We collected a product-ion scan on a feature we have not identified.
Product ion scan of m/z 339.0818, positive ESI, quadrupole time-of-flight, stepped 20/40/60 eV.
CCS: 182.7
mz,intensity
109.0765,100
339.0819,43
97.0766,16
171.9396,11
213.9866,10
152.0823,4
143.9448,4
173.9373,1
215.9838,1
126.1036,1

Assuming [M+H]+, what neutral mass results? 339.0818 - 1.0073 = 338.0745 Da.
The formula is C14H19BrN4O (+0.9 ppm, RDBE 7).
My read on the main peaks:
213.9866 C8H9BrNO+, loss of C6H11N3
171.9396 C5H3BrNO+, loss of C9H17N3
152.0823 C7H10N3O+, loss of C7H10BrN
143.9448 C4H3BrN+, loss of C10H17N3O
109.0765 C6H9N2+, loss of C8H11BrN2O
97.0766 C5H9N2+, loss of C9H11BrN2O
Our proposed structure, c1(C)c(CNC(=O)c2cc(Br)cn2C(C)C)cnn1C, matches the formula C14H19BrN4O.
